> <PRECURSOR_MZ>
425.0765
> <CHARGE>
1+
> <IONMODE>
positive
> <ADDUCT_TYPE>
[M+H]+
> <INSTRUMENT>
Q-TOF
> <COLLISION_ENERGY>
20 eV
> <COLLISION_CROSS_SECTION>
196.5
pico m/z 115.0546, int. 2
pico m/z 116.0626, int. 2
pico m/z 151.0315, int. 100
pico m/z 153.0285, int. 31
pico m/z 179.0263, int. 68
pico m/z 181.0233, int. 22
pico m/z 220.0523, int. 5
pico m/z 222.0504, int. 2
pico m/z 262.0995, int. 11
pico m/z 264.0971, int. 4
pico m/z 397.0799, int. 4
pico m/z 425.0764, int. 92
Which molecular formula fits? C19H21ClN2O3S2
Proposed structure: O=C(N1CCC(NS(=O)(=O)c2cccs2)CC1)C1(c2ccc(Cl)cc2)CC1
So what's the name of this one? N-{1-[1-(4-chlorophenyl)cyclopropanecarbonyl]piperidin-4-yl}thiophene-2-sulfonamide
